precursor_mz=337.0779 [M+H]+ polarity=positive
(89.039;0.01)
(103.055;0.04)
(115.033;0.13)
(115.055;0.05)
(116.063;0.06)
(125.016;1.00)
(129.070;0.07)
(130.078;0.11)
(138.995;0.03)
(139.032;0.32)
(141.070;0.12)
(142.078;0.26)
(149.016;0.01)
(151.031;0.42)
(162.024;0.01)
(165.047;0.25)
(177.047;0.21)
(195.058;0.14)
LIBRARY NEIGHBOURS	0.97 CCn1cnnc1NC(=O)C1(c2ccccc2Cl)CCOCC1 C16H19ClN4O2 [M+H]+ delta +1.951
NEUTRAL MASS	336.0699
FORMULA	C16H17ClN2O2S
DIAGNOSTIC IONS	125.016 = chlorobenzyl
SMILES	Cc1cnc(NC(=O)C2(c3ccccc3Cl)CCOCC2)s1
INSTRUMENT	Bruker timsTOF Pro 2
COLLISION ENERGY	40 eV
CCS	173.7
